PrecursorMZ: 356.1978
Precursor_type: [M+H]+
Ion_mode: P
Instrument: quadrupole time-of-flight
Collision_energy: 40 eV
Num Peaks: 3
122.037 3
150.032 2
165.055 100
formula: C20H25N3O3
groups: amide, methoxy, secondary amine, benzene ring, pyridine, piperidine
smiles: COc1ccc(C(=O)N2CCC(NCc3ccccn3)CC2)c(OC)c1
